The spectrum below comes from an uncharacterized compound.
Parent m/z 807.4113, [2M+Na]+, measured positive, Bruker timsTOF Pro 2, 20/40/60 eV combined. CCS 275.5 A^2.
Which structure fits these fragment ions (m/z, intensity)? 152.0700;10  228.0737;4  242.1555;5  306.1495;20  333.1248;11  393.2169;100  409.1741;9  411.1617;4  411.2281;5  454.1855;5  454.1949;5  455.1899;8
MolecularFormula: C24H28N2O3. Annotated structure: Cc1c(NC(=O)CC2CCCc3ccccc32)cccc1C(=O)N1CCOCC1.
